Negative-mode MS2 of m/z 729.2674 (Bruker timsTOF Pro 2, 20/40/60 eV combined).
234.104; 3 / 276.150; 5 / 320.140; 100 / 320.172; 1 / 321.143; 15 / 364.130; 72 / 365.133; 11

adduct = [2M-H]-
formula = C20H19N3O4
smiles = COC(=O)c1ccc(C=Cc2cc(C(=O)O)c3cnn(C(C)C)c3n2)cc1
